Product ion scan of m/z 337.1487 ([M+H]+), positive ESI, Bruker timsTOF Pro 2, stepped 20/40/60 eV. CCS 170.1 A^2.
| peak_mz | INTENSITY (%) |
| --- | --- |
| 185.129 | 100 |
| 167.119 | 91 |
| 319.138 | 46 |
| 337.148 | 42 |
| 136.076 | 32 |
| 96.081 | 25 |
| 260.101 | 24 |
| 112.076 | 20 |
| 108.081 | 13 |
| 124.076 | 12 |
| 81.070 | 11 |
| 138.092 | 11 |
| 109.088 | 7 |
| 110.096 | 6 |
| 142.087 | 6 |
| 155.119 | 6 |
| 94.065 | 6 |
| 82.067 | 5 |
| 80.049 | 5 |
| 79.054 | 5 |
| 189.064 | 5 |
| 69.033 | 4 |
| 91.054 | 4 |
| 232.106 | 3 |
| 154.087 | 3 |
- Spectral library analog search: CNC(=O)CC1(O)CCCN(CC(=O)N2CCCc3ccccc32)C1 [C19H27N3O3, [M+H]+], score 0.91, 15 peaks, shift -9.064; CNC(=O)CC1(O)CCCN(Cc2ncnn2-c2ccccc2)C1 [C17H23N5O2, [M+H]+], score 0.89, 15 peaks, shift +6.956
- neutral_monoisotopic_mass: 336.1409
- Candidate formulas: C13H19F3N4O3 (+1.5 ppm), C18H25ClN2S (-3.8 ppm), C13H22ClF5N2 (+6.7 ppm); 54 CHNOPSFCl formulas within 10 ppm
- Formula: C13H19F3N4O3
- Composition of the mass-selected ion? C13H20F3N4O3+
- What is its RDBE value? 5
- In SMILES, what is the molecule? C(c1nc(CC(F)(F)F)no1)N1CCCC(O)(CC(=O)NC)C1
- Any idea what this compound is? 2-(3-hydroxy-1-{[3-(2,2,2-trifluoroethyl)-1,2,4-oxadiazol-5-yl]methyl}piperidin-3-yl)-N-methylacetamide
